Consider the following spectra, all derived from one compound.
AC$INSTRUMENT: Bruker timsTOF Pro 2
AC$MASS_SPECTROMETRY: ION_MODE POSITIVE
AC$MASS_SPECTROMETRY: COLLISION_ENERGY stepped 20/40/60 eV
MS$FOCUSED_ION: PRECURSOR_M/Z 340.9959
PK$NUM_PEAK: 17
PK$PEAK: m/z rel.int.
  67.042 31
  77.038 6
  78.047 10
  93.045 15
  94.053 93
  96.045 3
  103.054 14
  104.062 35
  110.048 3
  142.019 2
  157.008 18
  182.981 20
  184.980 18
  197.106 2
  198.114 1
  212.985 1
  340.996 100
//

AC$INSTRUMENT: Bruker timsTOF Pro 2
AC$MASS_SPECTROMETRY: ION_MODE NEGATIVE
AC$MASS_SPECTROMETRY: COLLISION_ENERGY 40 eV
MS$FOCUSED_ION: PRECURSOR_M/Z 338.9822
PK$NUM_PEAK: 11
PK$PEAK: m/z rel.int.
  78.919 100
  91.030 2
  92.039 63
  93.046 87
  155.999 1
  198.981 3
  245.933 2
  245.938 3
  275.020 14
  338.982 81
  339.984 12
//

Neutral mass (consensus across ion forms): 339.9886 from 340.9959 as [M+H]+; 339.9895 from 338.9822 as [M-H]-
Q: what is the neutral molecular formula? C13H13BrN2O2S
Dominant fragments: from the [M+H]+ precursor, 182.981 C8H8Br+, 157.008 C5H5N2O2S+, 104.062 C8H8+, 94.053 C5H6N2+, 93.045 C5H5N2+
Can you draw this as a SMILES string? Cc1cc(S(=O)(=O)Nc2ccncc2)c(C)cc1Br
